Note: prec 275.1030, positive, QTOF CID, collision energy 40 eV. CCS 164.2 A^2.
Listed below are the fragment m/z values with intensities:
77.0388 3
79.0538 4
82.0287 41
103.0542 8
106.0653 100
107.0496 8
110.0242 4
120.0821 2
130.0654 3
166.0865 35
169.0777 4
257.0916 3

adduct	[M+H]+
neutral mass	274.0954
precursor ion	C14H15N2O4+
fragments	257.0916 C14H13N2O3+, 169.0777 C11H9N2+, 166.0865 C9H12NO2+, 110.0242 C5H4NO2+, 106.0653 C7H8N+, 103.0542 C8H7+, 82.0287 C4H4NO+, 79.0538 C6H7+
neutral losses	H2O (water) to 257.0916
diagnostic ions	77.0388 = phenyl
formula	C14H14N2O4
rdbe	9
groups	carboxylic acid, amide, benzene ring
smiles	O=C(O)CCc1ccc(NC(=O)Cc2ccon2)cc1
